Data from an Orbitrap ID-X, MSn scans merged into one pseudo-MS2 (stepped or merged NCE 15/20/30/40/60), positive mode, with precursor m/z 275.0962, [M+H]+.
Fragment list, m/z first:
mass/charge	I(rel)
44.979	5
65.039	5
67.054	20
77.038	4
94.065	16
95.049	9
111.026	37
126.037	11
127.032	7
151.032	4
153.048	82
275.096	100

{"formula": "C13H14N4OS", "smiles": "Nc1nc2c(s1)CC(NC(=O)c1ccncc1)CC2"}
